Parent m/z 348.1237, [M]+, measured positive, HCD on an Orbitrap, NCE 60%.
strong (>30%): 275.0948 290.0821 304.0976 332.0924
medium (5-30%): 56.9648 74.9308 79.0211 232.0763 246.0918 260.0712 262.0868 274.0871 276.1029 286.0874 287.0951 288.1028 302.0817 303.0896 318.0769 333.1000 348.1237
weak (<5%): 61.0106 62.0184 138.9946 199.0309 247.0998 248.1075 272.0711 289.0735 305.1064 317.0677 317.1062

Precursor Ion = C21H18NO4+
Fragments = 332.0924 C20H14NO4+, 318.0769 C19H12NO4+, 304.0976 C19H14NO3+, 290.0821 C18H12NO3+, 275.0948 C18H13NO2+
Formula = C21H18NO4+
Np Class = Alkaloids / Tyrosine alkaloids
Name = Nitidine
Smiles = COc1cc2c[n+](C)c3c4cc5c(cc4ccc3c2cc1OC)OCO5
